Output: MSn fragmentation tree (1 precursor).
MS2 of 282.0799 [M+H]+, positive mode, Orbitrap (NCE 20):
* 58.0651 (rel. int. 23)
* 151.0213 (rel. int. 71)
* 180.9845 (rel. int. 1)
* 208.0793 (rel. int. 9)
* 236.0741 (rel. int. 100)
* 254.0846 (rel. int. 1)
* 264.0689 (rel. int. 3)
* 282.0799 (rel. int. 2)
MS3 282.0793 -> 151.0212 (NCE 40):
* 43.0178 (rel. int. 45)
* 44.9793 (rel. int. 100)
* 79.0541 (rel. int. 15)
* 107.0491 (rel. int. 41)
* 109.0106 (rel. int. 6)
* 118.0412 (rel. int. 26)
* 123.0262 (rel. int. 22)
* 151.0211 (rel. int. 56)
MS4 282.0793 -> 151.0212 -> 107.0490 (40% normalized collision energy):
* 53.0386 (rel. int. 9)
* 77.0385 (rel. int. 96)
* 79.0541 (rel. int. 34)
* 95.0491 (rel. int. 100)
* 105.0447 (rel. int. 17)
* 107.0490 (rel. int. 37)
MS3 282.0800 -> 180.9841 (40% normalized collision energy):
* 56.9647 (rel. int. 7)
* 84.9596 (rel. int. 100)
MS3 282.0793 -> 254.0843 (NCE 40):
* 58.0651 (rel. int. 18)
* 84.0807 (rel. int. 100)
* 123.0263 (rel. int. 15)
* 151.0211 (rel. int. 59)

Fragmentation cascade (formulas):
C13H16NO4S+ -(C5H9NO3)-> C8H7OS+ -(CS)-> C7H7O+
C13H16NO4S+ -(CO)-> C12H16NO3S+
{"formula": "C13H15NO4S", "smiles": "CC(C)(NC(=O)C1CSc2ccccc2O1)C(=O)O"}
